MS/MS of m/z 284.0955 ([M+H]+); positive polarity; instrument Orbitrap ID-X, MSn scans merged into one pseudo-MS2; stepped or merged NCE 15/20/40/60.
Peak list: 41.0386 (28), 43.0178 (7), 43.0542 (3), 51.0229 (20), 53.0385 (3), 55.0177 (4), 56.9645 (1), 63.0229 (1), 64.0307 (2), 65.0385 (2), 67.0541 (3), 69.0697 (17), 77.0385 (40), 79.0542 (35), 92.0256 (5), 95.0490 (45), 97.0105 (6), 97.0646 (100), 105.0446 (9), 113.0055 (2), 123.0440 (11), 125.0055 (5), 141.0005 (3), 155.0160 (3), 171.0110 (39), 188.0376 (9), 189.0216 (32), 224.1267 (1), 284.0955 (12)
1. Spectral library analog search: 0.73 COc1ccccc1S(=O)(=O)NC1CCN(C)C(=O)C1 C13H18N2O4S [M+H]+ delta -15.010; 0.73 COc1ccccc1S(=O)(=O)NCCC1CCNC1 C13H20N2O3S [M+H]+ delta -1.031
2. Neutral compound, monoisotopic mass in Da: 283.0878
3. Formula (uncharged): C13H17NO4S
4. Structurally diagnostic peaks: 77.0385 = phenyl
5. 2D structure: COc1ccccc1S(=O)(=O)NC(=O)C1CC1(C)C
